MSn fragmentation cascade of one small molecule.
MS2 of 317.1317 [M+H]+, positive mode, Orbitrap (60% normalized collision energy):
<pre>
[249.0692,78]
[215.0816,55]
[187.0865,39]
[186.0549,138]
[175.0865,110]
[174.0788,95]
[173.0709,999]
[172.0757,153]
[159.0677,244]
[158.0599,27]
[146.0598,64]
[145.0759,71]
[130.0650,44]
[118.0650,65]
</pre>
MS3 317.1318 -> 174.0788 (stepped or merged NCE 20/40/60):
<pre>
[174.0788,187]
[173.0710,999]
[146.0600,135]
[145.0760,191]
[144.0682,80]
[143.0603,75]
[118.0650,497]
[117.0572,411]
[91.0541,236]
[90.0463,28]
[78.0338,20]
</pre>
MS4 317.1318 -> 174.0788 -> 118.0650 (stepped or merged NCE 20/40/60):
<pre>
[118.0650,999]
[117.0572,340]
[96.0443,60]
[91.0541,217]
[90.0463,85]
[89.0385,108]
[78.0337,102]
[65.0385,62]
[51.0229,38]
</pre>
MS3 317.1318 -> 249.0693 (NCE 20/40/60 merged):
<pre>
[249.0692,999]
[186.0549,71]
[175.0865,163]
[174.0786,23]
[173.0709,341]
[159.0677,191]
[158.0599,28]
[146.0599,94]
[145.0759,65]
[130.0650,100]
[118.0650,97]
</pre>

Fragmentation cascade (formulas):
C17H21N2O2S+ -(C7H11OS)-> C10H10N2O+ -(C2H2NO)-> C8H8N+
C17H21N2O2S+ -(C5H8)-> C12H13N2O2S+
FORMULA: C17H20N2O2S
SMILES: O=C(CSC1CCCC1)NCc1ccnc(-c2ccco2)c1
